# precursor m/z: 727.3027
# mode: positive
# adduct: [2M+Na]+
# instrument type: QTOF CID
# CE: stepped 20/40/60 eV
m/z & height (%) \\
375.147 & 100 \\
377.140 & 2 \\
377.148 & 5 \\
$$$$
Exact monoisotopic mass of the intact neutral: 352.1569. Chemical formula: C16H24N4O3S.
